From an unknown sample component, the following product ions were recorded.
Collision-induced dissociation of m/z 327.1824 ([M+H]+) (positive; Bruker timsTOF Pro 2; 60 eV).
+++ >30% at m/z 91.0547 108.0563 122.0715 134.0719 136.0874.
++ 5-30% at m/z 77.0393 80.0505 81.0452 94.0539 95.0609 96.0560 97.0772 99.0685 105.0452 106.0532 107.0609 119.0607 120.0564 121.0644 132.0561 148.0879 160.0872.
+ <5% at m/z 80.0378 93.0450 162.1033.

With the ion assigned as [M+H]+, the free molecule has mass 327.1824 - 1.0073 = 326.1751.
Taking C18H22N4O2 from the 33 candidates at 10 ppm (+2.6 ppm error, RDBE 10).
Diagnostic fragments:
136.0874 C7H10N3+, loss of C11H13NO2
134.0719 C7H8N3+, loss of C11H15NO2
122.0715 C6H8N3+, loss of C12H15NO2
108.0563 C5H6N3+, loss of C13H17NO2
91.0547 C7H7+, loss of C11H16N4O2
Proposed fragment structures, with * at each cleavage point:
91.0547 *c1cccc(C)c1
Hence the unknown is Cc1cccc(OCC(=O)N2CCCN(c3cccnn3)CC2)c1, corresponding to C18H22N4O2.
